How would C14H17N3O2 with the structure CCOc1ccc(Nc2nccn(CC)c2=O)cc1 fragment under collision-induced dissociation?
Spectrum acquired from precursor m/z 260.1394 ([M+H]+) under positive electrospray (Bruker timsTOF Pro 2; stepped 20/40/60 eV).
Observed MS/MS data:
big peaks (30-100%): 260.1403 [C14H18N3O2+]
mid-size peaks (5-30%): 108.0449 [C6H6NO+] 109.0527 [C6H7NO+] 174.0667 [C9H8N3O+] 186.0667 [C10H8N3O+] 204.0772 [C10H10N3O2+] 232.1086 [C12H14N3O2+]
small peaks (0-5%): 80.0502 [C5H6N+] 82.0406 [C3H4N3+] 158.0716 [C9H8N3+] 159.0556 176.0819 [C9H10N3O+] 202.0615 [C10H8N3O2+] 202.0979 [C11H12N3O+] 203.0687 [C10H9N3O2+]
